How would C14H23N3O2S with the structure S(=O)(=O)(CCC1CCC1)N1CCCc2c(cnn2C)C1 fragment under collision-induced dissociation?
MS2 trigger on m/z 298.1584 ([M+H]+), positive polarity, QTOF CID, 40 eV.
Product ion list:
94.0650 ... 6.5
95.0607 ... 8.0
96.0815 ... 9.2
107.0612 ... 9.2
109.0768 ... 84.3
119.0612 ... 15.4
121.0766 ... 24.4
122.0767 ... 42.8
123.0923 ... 58.4
133.0770 ... 12.2
135.0922 ... 13.5
136.0877 ... 64.9
150.1035 ... 100.0
152.1190 ... 30.6
270.1272 ... 13.0
298.1585 ... 34.0
